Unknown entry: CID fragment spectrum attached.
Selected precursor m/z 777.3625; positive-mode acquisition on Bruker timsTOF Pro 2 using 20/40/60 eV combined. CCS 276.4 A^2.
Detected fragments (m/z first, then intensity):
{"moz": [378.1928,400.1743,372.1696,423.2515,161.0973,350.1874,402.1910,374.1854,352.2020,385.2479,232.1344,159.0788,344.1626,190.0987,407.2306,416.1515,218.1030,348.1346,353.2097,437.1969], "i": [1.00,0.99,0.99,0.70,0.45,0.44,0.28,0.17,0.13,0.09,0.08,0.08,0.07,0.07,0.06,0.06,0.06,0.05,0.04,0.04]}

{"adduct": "[2M+Na]+", "neutral_mass": "377.1852", "precursor_ion": "C42H46N10NaO4+", "formula": "C21H23N5O2", "rdbe": "13", "smiles": "c1(OC)cccc(C2CC(N(C)C(=O)Cn3nnc(-c4ccccc4)n3)C2)c1", "name": "N-methyl-2-(5-phenyl-2H-1,2,3,4-tetrazol-2-yl)-N-[(1r,3r)-3-(3-methoxyphenyl)cyclobutyl]acetamide"}
